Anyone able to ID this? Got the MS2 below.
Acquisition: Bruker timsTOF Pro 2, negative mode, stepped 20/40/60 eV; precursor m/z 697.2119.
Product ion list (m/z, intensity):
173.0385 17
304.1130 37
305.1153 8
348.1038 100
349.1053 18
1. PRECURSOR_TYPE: [2M-H]-
2. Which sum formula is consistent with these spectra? C16H19N3O4S
3. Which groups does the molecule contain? carboxylic acid, aniline nitrogen, sulfonamide, benzene ring, pyrazole
4. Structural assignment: CCc1nn(C)cc1S(=O)(=O)N1CC(CC(=O)O)c2ccccc21
